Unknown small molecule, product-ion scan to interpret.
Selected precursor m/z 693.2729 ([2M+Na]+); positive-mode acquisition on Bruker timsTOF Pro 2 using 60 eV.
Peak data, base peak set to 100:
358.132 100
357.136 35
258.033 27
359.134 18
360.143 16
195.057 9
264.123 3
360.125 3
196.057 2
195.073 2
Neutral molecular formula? C15H21N5O2S. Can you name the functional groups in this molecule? amide; tertiary amine; thioether; piperazine; furan. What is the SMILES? o1ccc(-c2nnc(SCC(=O)N3CCN(C)CC3)n2C)c1C.
